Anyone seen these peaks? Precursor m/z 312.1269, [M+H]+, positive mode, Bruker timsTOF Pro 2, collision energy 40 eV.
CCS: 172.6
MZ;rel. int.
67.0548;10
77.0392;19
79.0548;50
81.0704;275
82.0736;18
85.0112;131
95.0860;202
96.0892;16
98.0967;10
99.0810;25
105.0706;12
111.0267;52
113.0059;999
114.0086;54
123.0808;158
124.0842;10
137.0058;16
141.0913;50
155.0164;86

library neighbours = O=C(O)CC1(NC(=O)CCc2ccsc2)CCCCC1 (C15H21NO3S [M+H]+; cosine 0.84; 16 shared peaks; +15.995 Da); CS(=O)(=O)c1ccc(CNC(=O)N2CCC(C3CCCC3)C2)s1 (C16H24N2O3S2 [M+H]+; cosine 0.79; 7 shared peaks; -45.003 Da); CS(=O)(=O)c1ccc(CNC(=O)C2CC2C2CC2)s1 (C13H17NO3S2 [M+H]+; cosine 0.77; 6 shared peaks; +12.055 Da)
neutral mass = 311.1191
candidate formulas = C15H21NO4S (+1.6 ppm), C17H23Cl2N (-3.6 ppm), C11H14F5N5 (+8.6 ppm); 35 CHNOPSFCl formulas within 10 ppm
formula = C15H21NO4S
smiles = CC1CCC(CCC(=O)NC(CC(=O)O)c2cccs2)O1
